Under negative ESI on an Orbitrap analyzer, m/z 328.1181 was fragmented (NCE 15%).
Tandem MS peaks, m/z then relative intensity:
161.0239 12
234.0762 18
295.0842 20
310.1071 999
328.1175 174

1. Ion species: [M-H]-
2. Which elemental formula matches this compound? C18H19NO5
3. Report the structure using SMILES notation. c1cc(O)ccc1C(O)CNC(=O)C=Cc1ccc(O)c(OC)c1
4. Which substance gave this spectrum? N-Feruloyloctopamine
5. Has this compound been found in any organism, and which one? Solanum melongena, Caroxylon tetrandrum, Solanum tuberosum and 2 more
